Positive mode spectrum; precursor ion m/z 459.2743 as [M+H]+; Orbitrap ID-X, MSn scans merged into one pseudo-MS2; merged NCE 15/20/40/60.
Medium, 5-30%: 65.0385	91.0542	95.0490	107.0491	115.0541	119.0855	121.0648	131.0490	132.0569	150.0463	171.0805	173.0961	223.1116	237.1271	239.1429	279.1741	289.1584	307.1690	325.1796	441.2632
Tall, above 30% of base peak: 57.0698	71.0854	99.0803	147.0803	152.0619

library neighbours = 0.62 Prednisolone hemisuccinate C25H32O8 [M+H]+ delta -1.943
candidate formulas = C18H40FN4O6P (+0.2 ppm), C27H38O6 (+0.4 ppm), C19H42N2O8S (+1.8 ppm), C22H39ClF4N2O (-3.7 ppm); 53 CHNOPSFCl formulas within 5 ppm
formula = C27H38O6
fragments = 152.0619 C12H8+, 147.0803 C10H11O+, 99.0803 C6H11O+, 71.0854 C5H11+, 57.0698 C4H9+
diagnostic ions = 57.0698 = butyl cation
class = Lipids and lipid-like molecules > Steroids and steroid derivatives > Pregnane steroids
groups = ester; ketone; alcohol; steroid-type tetracycle
smiles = CC(C)(C)CC(=O)OCC(=O)C1(O)CCC2C3CCC4=CC(=O)C=CC4(C)C3C(O)CC21C
name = prednisolone tebutate
